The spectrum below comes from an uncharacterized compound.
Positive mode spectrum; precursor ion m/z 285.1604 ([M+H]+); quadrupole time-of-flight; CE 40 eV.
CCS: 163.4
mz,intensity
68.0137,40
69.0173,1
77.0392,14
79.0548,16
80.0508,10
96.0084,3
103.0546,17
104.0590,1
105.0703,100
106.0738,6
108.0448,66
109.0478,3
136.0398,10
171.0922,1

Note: [M+H]+ assumed; M = 285.1604 - 1.0073 = 284.1531 Da.
Formula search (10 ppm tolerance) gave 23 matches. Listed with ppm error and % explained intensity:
C10H20N8S -0.1 ppm, 51%
C14H21FN2O3 -1.7 ppm, 98%
C17H20N2O2 +2.3 ppm, 95%
C10H17FN8O +7.7 ppm, 91%
C14H24N2O2S -9.6 ppm, 94%
Equal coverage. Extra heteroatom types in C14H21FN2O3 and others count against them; C17H20N2O2 stands (+2.3 ppm, RDBE 9).
How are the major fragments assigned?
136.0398 C7H6NO2+, loss of C10H15N
108.0448 C6H6NO+, loss of C11H15NO
105.0703 C8H9+, loss of C9H12N2O2
103.0546 C8H7+, loss of C9H14N2O2
96.0084 C4H2NO2+, loss of C13H19N
80.0508 C5H6N+, loss of C12H15NO2
79.0548 C6H7+, loss of C11H14N2O2
77.0392 C6H5+, loss of C11H16N2O2; phenyl
68.0137 C3H2NO+, loss of C14H19NO
For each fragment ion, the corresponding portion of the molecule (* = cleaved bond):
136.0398 *C(=O)c1conc1C1CC1
108.0448 *c1conc1C1CC1
105.0703 *CCc1ccccc1
103.0546 *CCc1ccccc1
Best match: C(C)N(CCc1ccccc1)C(=O)c1conc1C1CC1 [C17H20N2O2]
